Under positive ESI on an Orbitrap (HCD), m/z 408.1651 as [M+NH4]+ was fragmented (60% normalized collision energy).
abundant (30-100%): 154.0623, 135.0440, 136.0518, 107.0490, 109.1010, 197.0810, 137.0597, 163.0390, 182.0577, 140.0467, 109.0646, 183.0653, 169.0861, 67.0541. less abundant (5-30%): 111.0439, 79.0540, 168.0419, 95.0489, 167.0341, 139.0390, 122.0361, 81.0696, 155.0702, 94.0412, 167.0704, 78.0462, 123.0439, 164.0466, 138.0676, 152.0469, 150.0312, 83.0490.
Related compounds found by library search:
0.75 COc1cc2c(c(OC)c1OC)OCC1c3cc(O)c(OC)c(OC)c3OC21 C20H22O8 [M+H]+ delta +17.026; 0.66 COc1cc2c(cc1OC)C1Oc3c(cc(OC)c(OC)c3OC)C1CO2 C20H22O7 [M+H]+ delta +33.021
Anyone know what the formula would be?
C20H22O8
Determine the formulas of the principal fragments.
197.0810 C10H13O4+; 182.0577 C9H10O4+; 163.0390 C9H7O3+; 154.0623 C8H10O3+; 137.0597 C8H9O2+; 136.0518 C8H8O2+; 135.0440 C8H7O2+; 107.0490 C7H7O+
SMILES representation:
COC1=C(OC)C(=O)C(C2COc3c(cc(OC)c(OC)c3OC)C2)=CC1=O
Molecule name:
Abruquinone b
Documented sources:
Abrus precatorius
